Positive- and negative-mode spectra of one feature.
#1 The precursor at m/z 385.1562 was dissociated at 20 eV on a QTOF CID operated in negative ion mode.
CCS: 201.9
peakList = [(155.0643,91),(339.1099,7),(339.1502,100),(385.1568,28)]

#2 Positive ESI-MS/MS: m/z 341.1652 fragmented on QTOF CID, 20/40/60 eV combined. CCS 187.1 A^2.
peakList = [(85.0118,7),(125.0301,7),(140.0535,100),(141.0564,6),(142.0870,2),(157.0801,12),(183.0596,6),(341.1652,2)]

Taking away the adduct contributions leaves 340.1580 from 385.1562 as [M+HCOO]-; 340.1579 from 341.1652 as [M+H]+.
FORMULA: C15H24N4O3S
FRAGMENTS: from the [M+HCOO]- precursor, 339.1502 C15H23N4O3S-; 155.0643 C7H11N2S-
SMILES: CCc1nc(C(C)NC(=O)NC2CCN(C(=O)OC)CC2)cs1
